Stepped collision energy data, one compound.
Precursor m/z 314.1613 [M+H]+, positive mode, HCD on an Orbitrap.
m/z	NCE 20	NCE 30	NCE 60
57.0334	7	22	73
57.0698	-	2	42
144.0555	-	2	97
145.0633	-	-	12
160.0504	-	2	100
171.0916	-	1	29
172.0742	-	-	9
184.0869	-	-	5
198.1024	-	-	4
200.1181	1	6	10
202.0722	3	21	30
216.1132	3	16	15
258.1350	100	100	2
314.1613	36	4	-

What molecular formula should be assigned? C16H19N5O2. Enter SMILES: CCC(=O)Nc1nonc1-c1nc2ccccc2n1CC(C)C. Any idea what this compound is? N-[4-(1-isobutyl-1H-benzimidazol-2-yl)-1,2,5-oxadiazol-3-yl]propanamide.
